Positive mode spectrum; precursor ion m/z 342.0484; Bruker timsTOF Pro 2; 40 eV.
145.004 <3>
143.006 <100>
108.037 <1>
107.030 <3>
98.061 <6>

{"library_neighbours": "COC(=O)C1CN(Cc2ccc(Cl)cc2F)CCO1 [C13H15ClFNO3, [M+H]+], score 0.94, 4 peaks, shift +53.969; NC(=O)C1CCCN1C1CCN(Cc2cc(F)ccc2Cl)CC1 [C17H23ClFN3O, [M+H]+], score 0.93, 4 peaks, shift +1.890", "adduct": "[M+H]+", "candidate_formulas": "C14H10ClF6N (+1.5 ppm), C14H13ClFN3O2S (+3.0 ppm), C20H8FN3S (-3.4 ppm); 108 CHNOPSFCl formulas within 10 ppm", "formula": "C14H13ClFN3O2S", "fragments": "143.006 C7H5ClF+, 98.061 C5H8NO+", "smiles": "O=C1CCCN1Cc1nnc(SCc2cc(Cl)ccc2F)o1"}
